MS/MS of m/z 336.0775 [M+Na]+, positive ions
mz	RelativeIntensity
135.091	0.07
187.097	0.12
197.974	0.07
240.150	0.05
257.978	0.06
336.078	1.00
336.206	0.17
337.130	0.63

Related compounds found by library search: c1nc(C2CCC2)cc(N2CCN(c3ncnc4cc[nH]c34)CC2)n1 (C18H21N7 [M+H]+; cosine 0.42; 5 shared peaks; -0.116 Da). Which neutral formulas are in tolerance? C16H15N3O2S (-0.7 ppm), C11H15F4N3OS (+3.5 ppm), C7H15F4N3O6 (-4.5 ppm), C10H17ClF5NO2 (+4.7 ppm); 27 CHNOPSFCl formulas within 5 ppm. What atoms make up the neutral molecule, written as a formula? C16H15N3O2S. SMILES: CCN(C(=O)c1cnc2scc(C)n2c1=O)c1ccccc1. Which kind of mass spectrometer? Orbitrap ID-X. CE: NCE 20.
